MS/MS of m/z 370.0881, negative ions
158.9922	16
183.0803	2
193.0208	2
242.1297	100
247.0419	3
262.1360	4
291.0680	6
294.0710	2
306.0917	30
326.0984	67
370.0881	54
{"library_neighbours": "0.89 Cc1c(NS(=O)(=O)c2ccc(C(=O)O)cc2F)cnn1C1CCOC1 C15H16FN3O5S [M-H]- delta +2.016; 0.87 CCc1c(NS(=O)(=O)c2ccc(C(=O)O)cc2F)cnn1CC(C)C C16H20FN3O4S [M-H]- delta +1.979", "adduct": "[M-H]-", "neutral_mass": "371.0951", "formula": "C15H18FN3O5S", "groups": "carboxylic acid; methoxy; sulfonamide; benzene ring; pyrazole; aryl fluoride", "smiles": "COCCn1nc(C)c(NS(=O)(=O)c2ccc(C(=O)O)cc2F)c1C", "instrument": "Bruker timsTOF Pro 2", "collision_energy": "20 eV", "ccs": "177.1"}
